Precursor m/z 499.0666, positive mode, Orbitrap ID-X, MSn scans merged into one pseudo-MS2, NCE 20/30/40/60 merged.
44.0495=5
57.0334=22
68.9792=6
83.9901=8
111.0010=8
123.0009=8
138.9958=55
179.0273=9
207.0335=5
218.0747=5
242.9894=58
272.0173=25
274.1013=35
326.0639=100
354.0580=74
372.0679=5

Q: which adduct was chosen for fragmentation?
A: [M+H]+
Q: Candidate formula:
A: C20H20ClFN4O4S2
Q: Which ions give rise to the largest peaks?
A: 354.0580 C14H16N3O4S2+, 242.9894 C8H7N2O3S2+, 57.0334 C3H5O+
Q: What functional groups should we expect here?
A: amide, sulfonamide, benzene ring, piperidine, thiophene, aryl fluoride, aryl chloride
Q: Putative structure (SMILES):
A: CCc1nc(-c2csc(S(=O)(=O)N3CCCC(C(=O)Nc4ccc(F)c(Cl)c4)C3)c2)no1
